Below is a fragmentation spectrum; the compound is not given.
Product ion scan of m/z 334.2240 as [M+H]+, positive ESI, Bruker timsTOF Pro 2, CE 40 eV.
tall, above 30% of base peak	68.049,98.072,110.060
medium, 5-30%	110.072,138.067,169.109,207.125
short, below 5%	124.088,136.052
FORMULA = C17H27N5O2
NAME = N-(1-tert-butyl-3-methyl-1H-pyrazol-5-yl)-2-{[(3,5-dimethyl-1,2-oxazol-4-yl)methyl](methyl)amino}acetamide
SMILES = Cc1cc(NC(=O)CN(C)Cc2c(C)noc2C)n(C(C)(C)C)n1
